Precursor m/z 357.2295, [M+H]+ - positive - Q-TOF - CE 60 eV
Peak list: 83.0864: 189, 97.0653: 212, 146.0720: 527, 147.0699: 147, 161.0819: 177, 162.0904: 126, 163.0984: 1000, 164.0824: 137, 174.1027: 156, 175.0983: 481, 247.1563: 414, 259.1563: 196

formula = C20H28N4O2
smiles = CCC1(C(=O)Nc2ncnc3c2c(C)c(C)n3CC2CCCO2)CCC1
name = N-{5,6-dimethyl-7-[(oxolan-2-yl)methyl]-7H-pyrrolo[2,3-d]pyrimidin-4-yl}-1-ethylcyclobutane-1-carboxamide
